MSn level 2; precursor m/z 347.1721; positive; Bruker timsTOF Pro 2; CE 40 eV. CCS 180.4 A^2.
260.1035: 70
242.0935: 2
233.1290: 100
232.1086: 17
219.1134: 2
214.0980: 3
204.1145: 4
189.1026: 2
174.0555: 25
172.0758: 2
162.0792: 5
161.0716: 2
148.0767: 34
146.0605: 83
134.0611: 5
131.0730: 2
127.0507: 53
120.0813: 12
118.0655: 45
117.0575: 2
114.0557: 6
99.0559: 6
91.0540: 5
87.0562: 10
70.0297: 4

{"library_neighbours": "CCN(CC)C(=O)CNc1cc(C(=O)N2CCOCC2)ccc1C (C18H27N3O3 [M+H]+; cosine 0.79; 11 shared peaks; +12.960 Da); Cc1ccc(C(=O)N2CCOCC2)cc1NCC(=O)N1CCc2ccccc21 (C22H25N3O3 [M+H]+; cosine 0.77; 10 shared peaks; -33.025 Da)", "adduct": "[M+H]+", "formula": "C17H22N4O4", "fragments": "260.1035 C13H14N3O3+, 233.1290 C13H17N2O2+, 232.1086 C12H14N3O2+, 174.0555 C10H8NO2+, 148.0767 C9H10NO+, 146.0605 C9H8NO+, 127.0507 C5H7N2O2+, 118.0655 C8H8N+", "smiles": "C1(=O)NCCN1C(=O)CNc1cc(C(=O)N2CCOCC2)ccc1C"}
